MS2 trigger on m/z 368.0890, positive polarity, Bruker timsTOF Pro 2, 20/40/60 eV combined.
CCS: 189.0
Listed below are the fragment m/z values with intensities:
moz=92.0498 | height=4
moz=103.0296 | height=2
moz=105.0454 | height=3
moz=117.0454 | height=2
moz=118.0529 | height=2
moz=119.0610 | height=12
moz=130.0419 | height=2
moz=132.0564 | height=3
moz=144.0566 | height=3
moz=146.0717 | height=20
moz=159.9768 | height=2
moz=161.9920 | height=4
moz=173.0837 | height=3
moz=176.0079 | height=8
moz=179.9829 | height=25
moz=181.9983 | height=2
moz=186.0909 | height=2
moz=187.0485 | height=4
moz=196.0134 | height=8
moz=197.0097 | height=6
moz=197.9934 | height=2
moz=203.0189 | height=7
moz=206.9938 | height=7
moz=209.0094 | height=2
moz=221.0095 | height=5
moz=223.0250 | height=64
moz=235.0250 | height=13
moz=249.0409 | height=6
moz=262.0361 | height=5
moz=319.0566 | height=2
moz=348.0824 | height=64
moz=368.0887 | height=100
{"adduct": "[M+H]+", "neutral_losses": "FH (hydrogen fluoride) to 348.0824", "formula": "C16H13ClF3N5", "smiles": "N#Cc1ccc(N2CCN(c3ncc(C(F)(F)F)cc3Cl)CC2)cn1"}
